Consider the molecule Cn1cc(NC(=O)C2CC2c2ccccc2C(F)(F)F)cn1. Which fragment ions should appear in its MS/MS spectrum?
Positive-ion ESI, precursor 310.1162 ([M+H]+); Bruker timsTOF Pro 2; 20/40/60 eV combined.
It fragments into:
310.1170 100 C15H15F3N3O+
270.1041 7 C15H13FN3O+
222.1028 7 C14H12N3+
213.0526 8 C11H8F3O+
195.0421 10 C11H6F3+
193.0467 30 C11H7F2O+
173.0423 8
165.0514 19 C10H7F2+
164.0438 12
147.0605 9 C10H8F+
145.0464 19
144.0573 15
127.0545 5 C10H7+
116.0620 7
115.0547 10 C9H7+
96.0560 12 C4H6N3+
